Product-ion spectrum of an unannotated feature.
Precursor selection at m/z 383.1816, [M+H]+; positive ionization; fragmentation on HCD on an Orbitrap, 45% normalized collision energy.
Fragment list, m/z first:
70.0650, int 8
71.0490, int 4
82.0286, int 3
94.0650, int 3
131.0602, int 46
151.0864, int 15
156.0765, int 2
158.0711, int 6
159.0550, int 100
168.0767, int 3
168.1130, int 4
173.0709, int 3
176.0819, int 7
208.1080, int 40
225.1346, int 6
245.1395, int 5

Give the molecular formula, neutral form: C19H22N6O3
Functional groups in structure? amide, aniline nitrogen, pyridine, pyrrolidine, imidazole, pyrimidine
Which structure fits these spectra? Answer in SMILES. N1(c2cc(=O)n(C)c(=O)n2C)CCC(NC(=O)Cc2cn3ccccc3n2)C1
